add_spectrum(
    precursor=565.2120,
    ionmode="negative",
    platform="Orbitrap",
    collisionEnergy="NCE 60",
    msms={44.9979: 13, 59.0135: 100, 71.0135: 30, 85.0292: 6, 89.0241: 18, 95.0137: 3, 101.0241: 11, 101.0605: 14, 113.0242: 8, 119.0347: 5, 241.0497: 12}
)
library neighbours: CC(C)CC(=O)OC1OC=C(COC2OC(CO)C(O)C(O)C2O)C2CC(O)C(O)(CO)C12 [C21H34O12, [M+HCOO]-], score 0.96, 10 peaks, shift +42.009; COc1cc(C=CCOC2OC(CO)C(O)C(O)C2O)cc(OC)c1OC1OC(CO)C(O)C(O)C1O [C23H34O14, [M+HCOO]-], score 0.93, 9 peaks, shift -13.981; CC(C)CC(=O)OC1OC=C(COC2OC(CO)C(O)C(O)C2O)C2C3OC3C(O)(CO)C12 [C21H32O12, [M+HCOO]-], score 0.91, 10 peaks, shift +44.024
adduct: [M+HCOO]-
neutral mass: 520.2156
formula: C23H36O13
diagnostic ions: 113.0242 = hexuronic-acid or hexose ring fragment, 59.0135 = acetate or sugar cross-ring ion
class: Prenol lipids / Terpene glycosides
np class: Terpenoids; Monoterpenoids
smiles: CC(=O)OCC1(O)C(O)CC2C(COC3OC(CO)C(O)C(O)C3O)=COC(OC(=O)CC(C)C)C21
